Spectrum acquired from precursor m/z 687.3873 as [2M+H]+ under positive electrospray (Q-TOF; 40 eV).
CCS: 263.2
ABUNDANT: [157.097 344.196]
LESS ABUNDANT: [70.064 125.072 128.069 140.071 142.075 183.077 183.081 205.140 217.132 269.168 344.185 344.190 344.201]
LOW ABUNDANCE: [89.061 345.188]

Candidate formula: C19H25N3O3. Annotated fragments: 344.196 C19H26N3O3+; 217.132 C13H17N2O+; 157.097 C7H13N2O2+; 140.071 C7H10NO2+; 128.069 C6H10NO2+. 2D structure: O=C1COC2(CCN(C(=O)NCC3CC(c4ccccc4)C3)CC2)N1.
